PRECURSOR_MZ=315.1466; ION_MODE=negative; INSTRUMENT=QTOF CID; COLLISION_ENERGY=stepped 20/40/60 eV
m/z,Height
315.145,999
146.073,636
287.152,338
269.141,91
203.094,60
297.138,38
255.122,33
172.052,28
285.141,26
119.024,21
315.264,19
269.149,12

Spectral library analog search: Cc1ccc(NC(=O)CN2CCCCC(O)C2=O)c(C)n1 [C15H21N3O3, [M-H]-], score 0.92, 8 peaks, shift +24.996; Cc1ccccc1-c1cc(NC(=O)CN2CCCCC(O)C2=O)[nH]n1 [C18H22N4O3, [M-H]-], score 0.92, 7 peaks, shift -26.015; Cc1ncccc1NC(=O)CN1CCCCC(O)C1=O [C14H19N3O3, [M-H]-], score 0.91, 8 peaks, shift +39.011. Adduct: [M-H]-. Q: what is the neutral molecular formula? C16H20N4O3. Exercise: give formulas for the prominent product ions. 297.138 C16H17N4O2-, 287.152 C15H19N4O2-, 269.141 C15H17N4O-, 203.094 C10H11N4O-, 146.073 C8H8N3-. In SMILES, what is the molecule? Cc1cn2cc(NC(=O)CN3CCCCC(O)C3=O)ccc2n1.
